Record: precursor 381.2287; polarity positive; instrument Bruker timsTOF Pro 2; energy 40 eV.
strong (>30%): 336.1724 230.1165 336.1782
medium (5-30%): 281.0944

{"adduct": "[M+H]+", "candidate_formulas": "C22H28N4O2 (+0.5 ppm), C20H33N2O3P (-3.8 ppm), C19H34F2O3S (+4.6 ppm); 42 CHNOPSFCl formulas within 10 ppm", "formula": "C22H28N4O2", "precursor_ion": "C22H29N4O2+", "fragments": "336.1724 C20H22N3O2+; 230.1165 C14H16NO2+", "smiles": "CN(C)Cc1ccc(N2CCN(C(=O)C3CCOc4ccccc43)CC2)nc1"}
